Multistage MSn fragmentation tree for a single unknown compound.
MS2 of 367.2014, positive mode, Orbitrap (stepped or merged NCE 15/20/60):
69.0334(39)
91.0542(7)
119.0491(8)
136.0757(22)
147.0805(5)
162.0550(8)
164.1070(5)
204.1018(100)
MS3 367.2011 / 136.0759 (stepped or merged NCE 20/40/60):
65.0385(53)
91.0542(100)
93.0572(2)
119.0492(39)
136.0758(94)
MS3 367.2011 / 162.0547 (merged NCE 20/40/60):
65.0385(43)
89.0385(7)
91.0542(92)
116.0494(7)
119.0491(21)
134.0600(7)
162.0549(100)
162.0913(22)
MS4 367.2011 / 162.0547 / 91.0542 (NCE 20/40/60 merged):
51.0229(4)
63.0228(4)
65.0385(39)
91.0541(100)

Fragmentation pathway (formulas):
C22H27N2O3+, minus C14H17NO2 gives C8H10NO+
C22H27N2O3+, minus C13H19NO gives C9H8NO2+, minus C2HNO2 gives C7H7+
{"adduct": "[M+H]+", "formula": "C22H26N2O3", "smiles": "CCC1Oc2cc(C(C)NCCc3ccc4c(c3)CCO4)ccc2NC1=O"}
